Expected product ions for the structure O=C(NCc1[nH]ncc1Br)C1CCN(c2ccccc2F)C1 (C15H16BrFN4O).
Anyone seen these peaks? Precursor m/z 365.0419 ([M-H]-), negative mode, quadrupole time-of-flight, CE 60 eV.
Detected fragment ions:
5-30%	84.0451	90.0348	117.9300	133.0401	187.0868
30-100%	78.9192	110.0415	144.9404
Collision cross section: 182.2
